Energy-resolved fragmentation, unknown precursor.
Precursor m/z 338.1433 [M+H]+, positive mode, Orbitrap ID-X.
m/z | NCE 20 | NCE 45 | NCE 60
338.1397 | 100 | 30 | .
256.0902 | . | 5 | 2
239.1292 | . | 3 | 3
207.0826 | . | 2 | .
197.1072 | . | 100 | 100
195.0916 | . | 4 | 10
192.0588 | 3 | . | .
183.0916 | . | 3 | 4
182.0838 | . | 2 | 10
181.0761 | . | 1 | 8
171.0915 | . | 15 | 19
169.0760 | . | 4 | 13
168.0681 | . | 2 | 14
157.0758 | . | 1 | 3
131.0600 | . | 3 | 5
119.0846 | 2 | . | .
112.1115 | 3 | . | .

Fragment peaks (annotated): 197.1072 C13H13N2+; 195.0916 C13H11N2+; 171.0915 C11H11N2+; 169.0760 C11H9N2+; 168.0681 C11H8N2+
Best-fit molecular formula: C18H19N5S
In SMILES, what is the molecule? c1cnc2nc(C3CCN(c4nnc(C5CC5)s4)CC3)ccc2c1
